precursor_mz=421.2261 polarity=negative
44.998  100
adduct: [M+HCOO]-
neutral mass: 376.2275
formula: C20H29FN4O2
smiles: N1(C(=O)c2ccccc2F)CCC(NC(=O)NCCN2CCCCC2)CC1
instrument: Orbitrap ID-X
collision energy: NCE 20%
